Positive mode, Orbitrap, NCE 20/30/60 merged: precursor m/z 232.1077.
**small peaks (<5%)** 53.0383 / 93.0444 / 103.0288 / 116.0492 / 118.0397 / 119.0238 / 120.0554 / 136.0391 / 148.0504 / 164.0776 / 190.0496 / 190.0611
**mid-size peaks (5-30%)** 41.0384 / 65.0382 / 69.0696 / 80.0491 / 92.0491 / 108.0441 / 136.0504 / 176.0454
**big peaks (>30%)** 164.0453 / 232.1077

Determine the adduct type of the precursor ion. [M+H]+
So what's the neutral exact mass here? 231.1008
What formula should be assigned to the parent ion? C12H14N3O2+
Fragment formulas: 176.0454 C8H6N3O2+; 164.0453 C7H6N3O2+; 136.0504 C6H6N3O+; 69.0696 C5H9+; 41.0384 C3H5+
m/z 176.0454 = C8H6N3O2+
Precursor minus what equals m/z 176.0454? C4H8
Chemical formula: C12H13N3O2
RDB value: 8
Which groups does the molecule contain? carboxylic acid, pyridine, pyrazole
Deduced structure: CC(C1CC1)n1ncc2cc(C(=O)O)cnc21
